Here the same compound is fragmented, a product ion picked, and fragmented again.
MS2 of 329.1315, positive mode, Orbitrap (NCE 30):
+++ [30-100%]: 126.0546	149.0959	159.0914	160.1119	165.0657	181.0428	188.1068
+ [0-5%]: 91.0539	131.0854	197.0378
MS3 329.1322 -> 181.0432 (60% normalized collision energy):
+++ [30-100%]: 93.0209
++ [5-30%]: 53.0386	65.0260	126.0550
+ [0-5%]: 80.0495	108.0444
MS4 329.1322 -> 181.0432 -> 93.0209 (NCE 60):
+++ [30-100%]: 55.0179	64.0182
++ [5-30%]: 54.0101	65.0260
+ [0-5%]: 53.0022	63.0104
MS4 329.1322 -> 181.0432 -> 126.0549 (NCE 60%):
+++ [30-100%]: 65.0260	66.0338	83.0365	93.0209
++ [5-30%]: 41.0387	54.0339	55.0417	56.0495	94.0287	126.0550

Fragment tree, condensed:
C18H21N2O2S+ -(C10H12O)-> C8H9N2OS+ -(C3H6NS)-> C5H3NO+
What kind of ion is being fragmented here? [M+H]+. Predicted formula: C18H20N2O2S. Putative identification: Liranaftate. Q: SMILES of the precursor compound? COc1cccc(N(C)C(=S)Oc2ccc3c(c2)CCCC3)n1.
